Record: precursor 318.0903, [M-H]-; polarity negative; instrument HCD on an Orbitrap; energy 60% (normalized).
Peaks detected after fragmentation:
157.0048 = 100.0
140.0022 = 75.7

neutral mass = 319.0975
formula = C17H18ClNO3
rdbe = 9
smiles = CCOc1ccc(CNCc2ccc(C(=O)O)cc2)cc1Cl
